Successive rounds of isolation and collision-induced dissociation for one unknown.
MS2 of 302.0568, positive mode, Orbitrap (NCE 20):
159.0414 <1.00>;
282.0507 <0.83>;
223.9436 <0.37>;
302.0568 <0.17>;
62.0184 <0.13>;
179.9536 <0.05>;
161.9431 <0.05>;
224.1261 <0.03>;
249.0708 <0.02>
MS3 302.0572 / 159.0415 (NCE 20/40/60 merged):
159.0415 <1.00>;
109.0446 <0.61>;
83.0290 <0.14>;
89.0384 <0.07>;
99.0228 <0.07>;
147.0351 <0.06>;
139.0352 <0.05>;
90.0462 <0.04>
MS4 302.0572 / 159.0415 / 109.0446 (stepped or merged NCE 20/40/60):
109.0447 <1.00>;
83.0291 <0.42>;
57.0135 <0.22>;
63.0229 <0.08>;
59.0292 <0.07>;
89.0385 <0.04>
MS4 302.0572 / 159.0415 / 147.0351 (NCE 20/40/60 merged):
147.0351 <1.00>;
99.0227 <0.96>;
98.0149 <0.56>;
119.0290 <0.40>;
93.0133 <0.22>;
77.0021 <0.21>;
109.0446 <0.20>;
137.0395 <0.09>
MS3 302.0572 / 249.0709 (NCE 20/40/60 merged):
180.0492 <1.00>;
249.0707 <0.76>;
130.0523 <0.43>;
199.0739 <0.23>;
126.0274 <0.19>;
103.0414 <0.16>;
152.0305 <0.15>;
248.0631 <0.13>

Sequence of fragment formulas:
C12H11F3N3OS+, minus C4H5N3OS gives C8H6F3+, minus CF2 gives C7H6F+
adduct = [M+H]+
formula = C12H10F3N3OS
smiles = Cc1n[nH]c(SCc2cccc(C(F)(F)F)c2)nc1=O
